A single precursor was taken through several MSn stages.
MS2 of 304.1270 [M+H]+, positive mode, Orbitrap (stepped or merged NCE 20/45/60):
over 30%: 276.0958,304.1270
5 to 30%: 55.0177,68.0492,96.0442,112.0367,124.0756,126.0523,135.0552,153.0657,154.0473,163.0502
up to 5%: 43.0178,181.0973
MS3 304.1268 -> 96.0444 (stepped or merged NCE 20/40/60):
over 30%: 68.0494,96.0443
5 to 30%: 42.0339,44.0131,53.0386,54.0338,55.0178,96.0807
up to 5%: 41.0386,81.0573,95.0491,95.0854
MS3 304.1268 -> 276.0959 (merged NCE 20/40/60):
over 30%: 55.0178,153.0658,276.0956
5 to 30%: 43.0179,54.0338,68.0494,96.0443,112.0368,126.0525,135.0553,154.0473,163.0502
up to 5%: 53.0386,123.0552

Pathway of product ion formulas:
C13H17F3N3O2+ -(C2H4)-> C11H13F3N3O2+
Q: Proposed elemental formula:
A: C13H16F3N3O2
Q: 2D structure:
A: CN(CC(F)(F)F)C(=O)Cn1cnc(C2CCC2)cc1=O
